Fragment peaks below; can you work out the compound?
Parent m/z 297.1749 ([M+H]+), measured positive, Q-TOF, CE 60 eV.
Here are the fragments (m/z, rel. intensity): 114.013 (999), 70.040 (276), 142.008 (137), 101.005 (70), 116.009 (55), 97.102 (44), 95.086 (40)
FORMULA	C14H24N4OS
GROUPS	amide, thioether
SMILES	CC(C)n1cnnc1SCC(=O)NCC1CCCCC1
